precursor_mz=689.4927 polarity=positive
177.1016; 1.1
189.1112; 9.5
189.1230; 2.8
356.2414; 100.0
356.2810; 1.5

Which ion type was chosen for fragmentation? [2M+Na]+
Predicted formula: C18H31N5O
Structure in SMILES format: CCC1(C)CCC(NC(=O)N2CC(N)C(c3cn(C)cn3)C2)CC1
MS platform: Bruker timsTOF Pro 2
Energy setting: stepped 20/40/60 eV
Collision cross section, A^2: 272.2
